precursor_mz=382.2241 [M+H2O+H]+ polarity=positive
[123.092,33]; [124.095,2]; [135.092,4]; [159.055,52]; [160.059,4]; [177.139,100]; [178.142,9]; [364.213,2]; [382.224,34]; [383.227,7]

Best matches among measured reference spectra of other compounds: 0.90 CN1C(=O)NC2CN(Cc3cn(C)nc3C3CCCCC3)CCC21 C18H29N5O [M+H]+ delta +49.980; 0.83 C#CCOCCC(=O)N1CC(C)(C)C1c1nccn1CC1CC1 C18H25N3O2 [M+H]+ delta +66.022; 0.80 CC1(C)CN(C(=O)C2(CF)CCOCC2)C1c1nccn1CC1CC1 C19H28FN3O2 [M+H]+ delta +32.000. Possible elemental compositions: C21H25N5O (+1.0 ppm), C13H29F4N5S (-4.7 ppm), C16H31FN3O3P (-6.7 ppm); 32 CHNOPSFCl formulas within 10 ppm. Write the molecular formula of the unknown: C21H25N5O. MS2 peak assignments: 177.139 C11H17N2+; 159.055 C9H7N2O+; 135.092 C8H11N2+; 123.092 C7H11N2+. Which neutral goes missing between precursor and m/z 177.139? C10H11N3O2. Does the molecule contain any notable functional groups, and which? amide, benzene ring, imidazole, pyrazole. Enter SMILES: Cn1nc(C(=O)N2CC(C)(C)C2c2nccn2CC2CC2)c2ccccc21. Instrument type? Bruker timsTOF Pro 2. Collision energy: stepped 20/40/60 eV. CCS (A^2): 198.4.
